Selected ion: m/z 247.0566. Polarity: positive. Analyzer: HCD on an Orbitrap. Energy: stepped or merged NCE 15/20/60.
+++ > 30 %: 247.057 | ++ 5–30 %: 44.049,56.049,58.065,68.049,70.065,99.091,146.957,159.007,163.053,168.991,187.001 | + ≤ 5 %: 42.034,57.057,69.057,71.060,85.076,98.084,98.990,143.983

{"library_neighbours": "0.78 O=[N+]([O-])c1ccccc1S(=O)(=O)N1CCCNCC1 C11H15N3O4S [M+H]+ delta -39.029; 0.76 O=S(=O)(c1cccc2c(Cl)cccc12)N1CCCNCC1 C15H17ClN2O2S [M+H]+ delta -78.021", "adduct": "[M+H]+", "candidate_formulas": "C9H14N2O2S2 (-1.4 ppm), C8H14Cl2F2N2 (-3.6 ppm), C11H9F3O3 (-4.3 ppm); 17 CHNOPSFCl formulas within 5 ppm", "formula": "C9H14N2O2S2", "fragments": "163.053 C5H11N2O2S+; 146.957 C4H3O2S2+; 99.091 C5H11N2+; 70.065 C4H8N+; 68.049 C4H6N+; 58.065 C3H8N+; 56.049 C3H6N+; 44.049 C2H6N+", "rdbe": "4", "groups": "secondary amine; sulfonamide; thiophene", "smiles": "O=S(=O)(c1cccs1)N1CCCNCC1", "name": "1-(THIOPHENE-2-SULFONYL)-1,4-DIAZEPANE"}
